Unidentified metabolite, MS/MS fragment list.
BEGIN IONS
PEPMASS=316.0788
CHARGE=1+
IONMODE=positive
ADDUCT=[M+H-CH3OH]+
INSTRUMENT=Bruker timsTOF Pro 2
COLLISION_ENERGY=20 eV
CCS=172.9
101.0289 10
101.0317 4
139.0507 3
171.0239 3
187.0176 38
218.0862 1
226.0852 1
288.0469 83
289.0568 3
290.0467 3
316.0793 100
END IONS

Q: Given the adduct [M+H-CH3OH]+, what is the neutral mass? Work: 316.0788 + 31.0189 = 347.0977 Da.
The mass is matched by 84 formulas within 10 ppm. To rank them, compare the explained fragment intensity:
C11H15F2N7O2S +0.4 ppm, 98%
C12H19FN5O2PS -1.1 ppm, 98%
C13H21N3O4S2 +1.1 ppm, 95%
Rather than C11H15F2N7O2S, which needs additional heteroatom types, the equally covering C13H21N3O4S2 is selected (+1.1 ppm, RDBE 5).
Main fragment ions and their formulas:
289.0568 C10H15N3O3S2+, loss of C2H3
288.0469 C10H14N3O3S2+, loss of ethylene (C2H4)
187.0176 C6H7N2O3S+, loss of C6H11NS
171.0239 C6H7N2O2S+, loss of C6H11NOS
101.0289 C4H7NS+, loss of C8H11N2O3S
These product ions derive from COCCN(C1CCSC1)S(=O)(=O)c1cc(C(N)=O)n(C)c1, molecular formula C13H21N3O4S2.
